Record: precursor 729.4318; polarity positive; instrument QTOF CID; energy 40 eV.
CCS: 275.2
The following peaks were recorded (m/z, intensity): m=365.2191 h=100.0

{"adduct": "[2M+H]+", "formula": "C18H28N4O4", "rdbe": "7", "smiles": "N1(C(=O)C2COCCO2)CCCC(n2ncc(N(C)C(C)C)cc2=O)C1"}
